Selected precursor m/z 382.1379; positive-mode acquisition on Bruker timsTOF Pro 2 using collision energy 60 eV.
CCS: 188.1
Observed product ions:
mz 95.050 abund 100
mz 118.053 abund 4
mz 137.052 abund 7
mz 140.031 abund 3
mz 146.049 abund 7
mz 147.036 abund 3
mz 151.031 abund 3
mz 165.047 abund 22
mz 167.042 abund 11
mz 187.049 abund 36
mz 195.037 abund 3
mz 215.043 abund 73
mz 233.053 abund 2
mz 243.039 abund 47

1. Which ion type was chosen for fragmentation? [M+H]+
2. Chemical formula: C18H18F3N3O3
3. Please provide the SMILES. CCN(Cc1occc1C)C(=O)c1ccc2c(c1)[nH]c(=O)n2CC(F)(F)F
